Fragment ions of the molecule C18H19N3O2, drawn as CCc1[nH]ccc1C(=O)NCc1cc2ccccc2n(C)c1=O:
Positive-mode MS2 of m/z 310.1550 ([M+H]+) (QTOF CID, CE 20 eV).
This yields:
+++, over 30%: 122.060 [C7H8NO+], 172.076 [C11H10NO+], 189.103 [C11H13N2O+] | ++, 5 to 30%: 267.150, 293.128 [C18H17N2O2+], 310.155 [C18H20N3O2+] | +, up to 5%: 215.082 [C12H11N2O2+]
